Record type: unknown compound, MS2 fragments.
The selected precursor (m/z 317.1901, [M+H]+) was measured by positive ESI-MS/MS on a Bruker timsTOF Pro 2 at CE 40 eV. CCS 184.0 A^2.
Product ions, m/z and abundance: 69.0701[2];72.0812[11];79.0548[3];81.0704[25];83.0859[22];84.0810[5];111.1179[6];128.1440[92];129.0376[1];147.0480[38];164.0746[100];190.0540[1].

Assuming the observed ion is [M+H]+, M is 317.1901 - 1.0073 = 316.1828 Da.
Neutral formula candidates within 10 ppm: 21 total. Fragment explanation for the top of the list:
C13H22F2N6O +1.6 ppm, 100%
C15H28N2O3S +2.4 ppm, 100%
C16H21FN6 +5.2 ppm, 100%
C13H25FN6S -5.4 ppm, 87%
C8H25FN8O2S +7.3 ppm, 90%
Both C15H28N2O3S and C16H21FN6 account for the product ions equally. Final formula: C15H28N2O3S (+2.4 ppm, RDBE 3).
Explaining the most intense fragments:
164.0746 C6H14NO2S+, loss of C9H15NO
147.0480 C6H11O2S+, loss of C9H18N2O
128.1440 C8H18N+, loss of C7H11NO3S
111.1179 C8H15+, loss of C7H14N2O3S
84.0810 C5H10N+, loss of C10H19NO3S
83.0859 C6H11+, loss of C9H18N2O3S
81.0704 C6H9+, loss of C9H20N2O3S
79.0548 C6H7+, loss of C9H22N2O3S
72.0812 C4H10N+, loss of C11H19NO3S
Correct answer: CC1CCC(NC(=O)NC2CC2CC(C)(C)C)CS1(=O)=O with formula C15H28N2O3S
